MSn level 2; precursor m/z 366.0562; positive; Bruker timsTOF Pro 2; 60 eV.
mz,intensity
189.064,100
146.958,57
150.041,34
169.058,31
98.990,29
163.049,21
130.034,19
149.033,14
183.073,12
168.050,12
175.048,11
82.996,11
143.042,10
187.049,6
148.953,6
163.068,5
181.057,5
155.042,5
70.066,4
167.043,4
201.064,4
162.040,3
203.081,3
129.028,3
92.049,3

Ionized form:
[M+H]+
Composition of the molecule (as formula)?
C13H14F3N3O2S2
Proposed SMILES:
O=S(=O)(NCC1CCc2nc(C(F)(F)F)cn2C1)c1cccs1
